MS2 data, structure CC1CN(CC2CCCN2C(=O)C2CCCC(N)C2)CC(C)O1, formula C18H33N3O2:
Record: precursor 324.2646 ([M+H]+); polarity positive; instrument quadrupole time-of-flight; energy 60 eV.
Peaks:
strong (>30%): 192.1390 [C12H18NO+] 84.0808 [C5H10N+] 81.0699 [C6H9+] 109.0651 [C7H9O+] 138.0916 [C8H12NO+] 164.1077 [C10H14NO+] 79.0541 [C6H7+]
medium (5-30%): 209.1645 [C12H21N2O+] 77.0389 [C6H5+] 108.0810 [C7H10N+]
weak (<5%): 126.0914 [C7H12NO+] 82.0649 [C5H8N+] 91.0540 [C7H7+]
CCS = 183.8
